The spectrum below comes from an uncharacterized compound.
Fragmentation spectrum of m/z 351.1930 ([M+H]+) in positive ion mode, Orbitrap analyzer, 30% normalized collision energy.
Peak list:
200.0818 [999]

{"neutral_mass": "350.1855", "precursor_ion": "C19H23N6O+", "fragments": "200.0818 C11H10N3O+", "formula": "C19H22N6O", "rdbe": "12", "groups": "amide; aniline nitrogen; benzene ring; piperidine; imidazole; pyrazole", "smiles": "Cn1ccc(Nc2ccc(C(=O)N3CCC(c4ncc[nH]4)CC3)cc2)n1"}
